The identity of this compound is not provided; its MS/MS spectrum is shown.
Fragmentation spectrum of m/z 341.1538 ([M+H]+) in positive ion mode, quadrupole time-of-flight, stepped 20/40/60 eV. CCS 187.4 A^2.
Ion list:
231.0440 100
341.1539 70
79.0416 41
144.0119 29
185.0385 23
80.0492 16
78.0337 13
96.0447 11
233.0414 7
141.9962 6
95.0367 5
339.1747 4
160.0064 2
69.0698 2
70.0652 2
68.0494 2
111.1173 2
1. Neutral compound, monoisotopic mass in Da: 340.1457
2. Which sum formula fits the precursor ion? C16H25N2O4S+
3. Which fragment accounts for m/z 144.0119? C5H6NO2S+
4. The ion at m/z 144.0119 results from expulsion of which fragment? C11H19NO2
5. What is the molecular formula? C16H24N2O4S
6. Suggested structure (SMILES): CN(CC(=O)OC1CCCCCCC1)S(=O)(=O)c1cccnc1
